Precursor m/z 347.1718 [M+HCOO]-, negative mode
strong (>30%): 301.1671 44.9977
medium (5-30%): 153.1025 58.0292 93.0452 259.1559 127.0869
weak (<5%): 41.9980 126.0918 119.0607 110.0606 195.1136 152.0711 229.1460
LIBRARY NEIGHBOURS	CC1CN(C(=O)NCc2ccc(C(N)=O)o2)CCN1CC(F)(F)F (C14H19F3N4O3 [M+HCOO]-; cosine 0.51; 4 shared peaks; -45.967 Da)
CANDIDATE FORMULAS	C16H22N4O2 (-2.2 ppm), C8H24ClFN8O (-3.2 ppm), C9H22N10S (-4.5 ppm); 9 CHNOPSFCl formulas within 5 ppm
FORMULA	C16H22N4O2
DIAGNOSTIC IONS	41.9980 = cyanate
RDBE	8
SMILES	CC(=O)N1CCC(C(=O)NC2CN(c3ccccn3)C2)CC1
INSTRUMENT	Orbitrap ID-X
COLLISION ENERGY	stepped or merged NCE 15/20/60
